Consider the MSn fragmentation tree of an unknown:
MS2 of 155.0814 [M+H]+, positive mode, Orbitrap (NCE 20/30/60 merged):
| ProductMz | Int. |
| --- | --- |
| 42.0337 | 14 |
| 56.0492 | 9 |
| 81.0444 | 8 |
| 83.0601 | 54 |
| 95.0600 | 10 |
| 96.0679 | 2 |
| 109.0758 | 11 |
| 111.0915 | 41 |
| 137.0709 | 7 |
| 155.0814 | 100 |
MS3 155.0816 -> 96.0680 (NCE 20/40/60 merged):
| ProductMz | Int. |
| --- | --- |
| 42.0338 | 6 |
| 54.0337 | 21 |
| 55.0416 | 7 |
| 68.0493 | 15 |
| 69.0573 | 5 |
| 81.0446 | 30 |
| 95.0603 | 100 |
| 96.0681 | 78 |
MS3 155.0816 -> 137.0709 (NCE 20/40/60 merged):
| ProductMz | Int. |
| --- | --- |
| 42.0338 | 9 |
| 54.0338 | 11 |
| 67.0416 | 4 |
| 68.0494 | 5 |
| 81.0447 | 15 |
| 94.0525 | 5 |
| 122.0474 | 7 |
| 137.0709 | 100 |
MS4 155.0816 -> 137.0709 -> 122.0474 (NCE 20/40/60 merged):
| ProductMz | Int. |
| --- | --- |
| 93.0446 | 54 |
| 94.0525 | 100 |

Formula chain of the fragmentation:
C7H11N2O2+ -(C2H3O2)-> C5H8N2+
C7H11N2O2+ -(H2O)-> C7H9N2O+ -(CH3)-> C6H6N2O+
Question: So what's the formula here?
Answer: C7H10N2O2
Question: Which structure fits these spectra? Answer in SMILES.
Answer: CCc1c(C(=O)O)cnn1C
Question: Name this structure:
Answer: 5-ethyl-1-methyl-1H-pyrazole-4-carboxylic acid
